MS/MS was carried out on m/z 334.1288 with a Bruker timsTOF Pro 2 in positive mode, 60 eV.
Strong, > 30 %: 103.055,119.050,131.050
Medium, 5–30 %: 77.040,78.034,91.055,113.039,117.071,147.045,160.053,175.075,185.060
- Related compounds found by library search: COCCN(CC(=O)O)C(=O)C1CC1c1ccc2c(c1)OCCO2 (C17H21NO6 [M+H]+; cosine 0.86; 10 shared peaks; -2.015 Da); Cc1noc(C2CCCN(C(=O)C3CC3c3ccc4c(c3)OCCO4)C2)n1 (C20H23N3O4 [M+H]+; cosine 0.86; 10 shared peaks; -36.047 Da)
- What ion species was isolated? [M+H]+
- Which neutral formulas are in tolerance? C17H19NO6 (+0.9 ppm), C13H18F3N5S (-5.9 ppm), C11H24ClNO8 (+7.4 ppm); 59 CHNOPSFCl formulas within 10 ppm
- Deduce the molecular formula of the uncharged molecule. C17H19NO6
- Any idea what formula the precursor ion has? C17H20NO6+
- What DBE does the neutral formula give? 9
- What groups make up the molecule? carboxylic acid, amide, benzene ring, morpholine
- Assigned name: 4-[2-(2,3-dihydro-1,4-benzodioxin-6-yl)cyclopropanecarbonyl]morpholine-2-carboxylic acid
- Suggested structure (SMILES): O=C(O)C1CN(C(=O)C2CC2c2ccc3c(c2)OCCO3)CCO1
